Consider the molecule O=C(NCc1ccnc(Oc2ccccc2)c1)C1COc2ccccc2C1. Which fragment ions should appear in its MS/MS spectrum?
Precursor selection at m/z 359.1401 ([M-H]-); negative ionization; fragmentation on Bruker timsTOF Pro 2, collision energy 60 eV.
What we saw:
INTENSE:
93.0350 [C6H5O-] 133.0661 [C9H9O-]
MODERATE:
106.0425 [C7H6O-] 117.0342 [C8H5O-] 119.0508 [C8H7O-] 131.0502 [C9H7O-]
FAINT:
105.0707 [C8H9-] 107.0511 [C7H7O-] 115.0556 [C9H7-]
